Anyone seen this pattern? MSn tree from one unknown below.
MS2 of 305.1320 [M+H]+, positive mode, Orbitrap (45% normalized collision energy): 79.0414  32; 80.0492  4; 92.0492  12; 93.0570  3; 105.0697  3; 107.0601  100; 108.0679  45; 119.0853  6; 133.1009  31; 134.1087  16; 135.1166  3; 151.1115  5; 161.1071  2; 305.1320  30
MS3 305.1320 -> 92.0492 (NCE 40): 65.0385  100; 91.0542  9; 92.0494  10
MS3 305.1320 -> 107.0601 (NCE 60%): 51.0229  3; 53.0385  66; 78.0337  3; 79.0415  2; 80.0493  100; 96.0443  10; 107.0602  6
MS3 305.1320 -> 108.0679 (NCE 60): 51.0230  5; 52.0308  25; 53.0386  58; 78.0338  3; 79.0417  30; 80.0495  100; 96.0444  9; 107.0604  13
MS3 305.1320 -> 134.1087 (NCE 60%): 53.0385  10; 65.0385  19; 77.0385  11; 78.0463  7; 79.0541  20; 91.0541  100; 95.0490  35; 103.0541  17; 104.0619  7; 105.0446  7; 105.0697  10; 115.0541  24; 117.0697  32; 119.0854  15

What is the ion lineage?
C16H21N2O2S+ -(C10H15NO2S)-> C6H6N+
C16H21N2O2S+ -(C10H14O2S)-> C6H7N2+
C16H21N2O2S+ -(C10H13O2S)-> C6H8N2+
C16H21N2O2S+ -(C6H7N2O2S)-> C10H14+
formula	C16H20N2O2S
smiles	c1(CNS(=O)(=O)c2cc(C)c(C)c(C)c2C)cccnc1
